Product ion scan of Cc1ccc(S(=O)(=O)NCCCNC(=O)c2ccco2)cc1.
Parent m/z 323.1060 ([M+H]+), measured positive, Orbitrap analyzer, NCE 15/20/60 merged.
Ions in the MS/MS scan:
LARGE, 30-100%: [323.1057 [C15H19N2O4S+],152.0705 [C8H10NO2+],95.0126 [C5H3O2+]]
MEDIUM, 5-30%: [255.0796 [C11H15N2O3S+],155.0160 [C7H7O2S+],124.0391 [C6H6NO2+],119.0602 [C7H7N2+],91.0540 [C7H7+]]
